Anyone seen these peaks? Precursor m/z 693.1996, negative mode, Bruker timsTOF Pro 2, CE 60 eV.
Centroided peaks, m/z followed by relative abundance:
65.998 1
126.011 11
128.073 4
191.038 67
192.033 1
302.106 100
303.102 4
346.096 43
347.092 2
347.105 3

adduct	[2M-H]-
formula	C17H18ClN3O3
rdbe	10
groups	carboxylic acid; amide; benzene ring; piperidine; pyrazole; aryl chloride
smiles	Cc1c(C(=O)N2CCCC(C(=O)O)C2)cnn1-c1cccc(Cl)c1
